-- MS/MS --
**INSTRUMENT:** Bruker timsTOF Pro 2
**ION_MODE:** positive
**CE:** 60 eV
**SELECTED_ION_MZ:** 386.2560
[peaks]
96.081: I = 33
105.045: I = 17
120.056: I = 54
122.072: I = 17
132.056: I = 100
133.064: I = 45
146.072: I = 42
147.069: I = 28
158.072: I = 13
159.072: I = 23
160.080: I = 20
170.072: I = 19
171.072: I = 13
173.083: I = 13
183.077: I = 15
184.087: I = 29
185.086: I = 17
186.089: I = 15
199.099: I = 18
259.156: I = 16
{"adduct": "[M+H]+", "formula": "C21H31N5O2", "smiles": "COCC1CCN(c2nc3cccnc3nc2N2CCC(COC)CC2)CC1", "name": "4-(methoxymethyl)-1-{3-[4-(methoxymethyl)piperidin-1-yl]pyrido[2,3-b]pyrazin-2-yl}piperidine"}
